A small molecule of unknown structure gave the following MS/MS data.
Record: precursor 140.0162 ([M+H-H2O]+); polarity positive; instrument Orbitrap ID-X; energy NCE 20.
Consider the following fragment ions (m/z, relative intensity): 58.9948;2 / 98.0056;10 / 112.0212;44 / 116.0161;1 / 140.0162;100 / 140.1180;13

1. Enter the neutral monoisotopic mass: 157.0197
2. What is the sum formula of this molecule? C6H7NO2S
3. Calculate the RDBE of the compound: 4
4. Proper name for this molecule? 3-(2-Thiazolyl)propionic acid
5. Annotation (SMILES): O=C(O)CCc1nccs1
